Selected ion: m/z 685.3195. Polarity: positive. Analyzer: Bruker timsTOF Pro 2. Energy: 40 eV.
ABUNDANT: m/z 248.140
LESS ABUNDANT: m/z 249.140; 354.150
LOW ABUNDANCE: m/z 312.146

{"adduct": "[2M+Na]+", "formula": "C16H21N5O3", "precursor_ion": "C32H42N10NaO6+", "fragments": "312.146 C16H18N5O2+", "groups": "amide, methoxy, tertiary amine, pyridine, piperidine", "smiles": "COc1ncccc1C(=O)NC1CCCN(Cc2noc(C)n2)C1"}
